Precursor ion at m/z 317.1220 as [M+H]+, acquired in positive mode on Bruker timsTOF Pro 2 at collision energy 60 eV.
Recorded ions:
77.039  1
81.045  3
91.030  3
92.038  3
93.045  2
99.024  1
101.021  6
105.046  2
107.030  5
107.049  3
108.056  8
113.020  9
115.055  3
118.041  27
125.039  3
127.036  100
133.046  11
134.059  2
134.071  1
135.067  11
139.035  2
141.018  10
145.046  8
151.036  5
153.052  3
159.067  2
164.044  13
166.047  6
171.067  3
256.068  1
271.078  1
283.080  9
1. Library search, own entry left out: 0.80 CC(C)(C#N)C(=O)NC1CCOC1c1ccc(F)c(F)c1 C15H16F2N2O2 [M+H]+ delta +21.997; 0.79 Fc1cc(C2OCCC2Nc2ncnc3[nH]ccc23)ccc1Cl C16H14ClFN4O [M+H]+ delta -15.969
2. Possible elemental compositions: C13H23F3OS2 (+1.5 ppm), C16H14F2N4O (+3.7 ppm), C12H23Cl2FN2O2 (+8.4 ppm); 53 CHNOPSFCl formulas within 10 ppm
3. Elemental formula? C16H14F2N4O
4. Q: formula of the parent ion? C16H15F2N4O+
5. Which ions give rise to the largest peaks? 164.044 C10H6F2+; 127.036 C7H5F2+; 113.020 C6H3F2+
6. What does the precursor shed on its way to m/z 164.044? C6H9N4O
7. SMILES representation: Fc1ccc(C2OCCC2Nc2ncnc3[nH]ccc23)cc1F
